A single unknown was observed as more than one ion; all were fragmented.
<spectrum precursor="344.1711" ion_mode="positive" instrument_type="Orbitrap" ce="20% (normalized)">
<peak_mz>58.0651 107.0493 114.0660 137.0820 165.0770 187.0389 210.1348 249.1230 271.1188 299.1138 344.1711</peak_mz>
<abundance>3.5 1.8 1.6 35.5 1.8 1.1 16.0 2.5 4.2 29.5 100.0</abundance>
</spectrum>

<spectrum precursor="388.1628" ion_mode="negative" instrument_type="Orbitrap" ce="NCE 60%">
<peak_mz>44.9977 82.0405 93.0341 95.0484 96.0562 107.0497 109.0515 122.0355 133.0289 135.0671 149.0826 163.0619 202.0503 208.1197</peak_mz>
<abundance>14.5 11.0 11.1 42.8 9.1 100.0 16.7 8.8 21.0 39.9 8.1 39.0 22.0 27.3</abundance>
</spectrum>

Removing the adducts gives 343.1638 from 344.1711 as [M+H]+; 343.1646 from 388.1628 as [M+HCOO]-.
Provide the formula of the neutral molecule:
C17H21N5O3
Which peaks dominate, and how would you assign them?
from the [M+H]+ precursor, 299.1138 C15H15N4O3+, 271.1188 C14H15N4O2+, 210.1348 C9H16N5O+, 137.0820 C6H9N4+, 58.0651 C3H8N+
SMILES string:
Cc1nnc2n1CC(C(=O)N(C)C)N(C(=O)Cc1cccc(O)c1)C2
